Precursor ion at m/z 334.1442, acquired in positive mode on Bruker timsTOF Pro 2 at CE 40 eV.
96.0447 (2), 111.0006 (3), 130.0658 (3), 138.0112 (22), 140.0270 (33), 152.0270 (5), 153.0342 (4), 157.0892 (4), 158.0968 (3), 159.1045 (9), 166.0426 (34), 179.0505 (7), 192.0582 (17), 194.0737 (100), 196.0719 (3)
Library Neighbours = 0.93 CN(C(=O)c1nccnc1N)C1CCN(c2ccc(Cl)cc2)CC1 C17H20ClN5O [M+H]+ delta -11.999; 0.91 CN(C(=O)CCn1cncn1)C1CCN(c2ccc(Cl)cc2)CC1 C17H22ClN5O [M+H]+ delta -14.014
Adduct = [M+H]+
Neutral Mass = 333.1356
Candidate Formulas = C16H20ClN5O (+3.9 ppm), C15H21F2NO5 (-5.6 ppm), C9H25FN5O3PS (-9.2 ppm); 55 CHNOPSFCl formulas within 10 ppm
Formula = C16H20ClN5O
Fragments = 194.0737 C11H13ClN+, 192.0582 C11H11ClN+, 166.0426 C9H9ClN+, 140.0270 C7H7ClN+, 138.0112 C7H5ClN+
Smiles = CCn1cc(C(=O)NC2CCN(c3ccc(Cl)cc3)CC2)nn1
